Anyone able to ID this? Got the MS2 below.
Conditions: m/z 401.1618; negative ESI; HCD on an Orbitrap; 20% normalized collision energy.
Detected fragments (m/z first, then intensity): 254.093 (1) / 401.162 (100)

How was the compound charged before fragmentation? [M-H]-. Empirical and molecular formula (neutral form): C23H22N4O3. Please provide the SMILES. c1cccc(Cn2c(=O)[nH]c3c(C(=O)NC(C)c4ccccc4)cn(C)c3c2=O)c1.
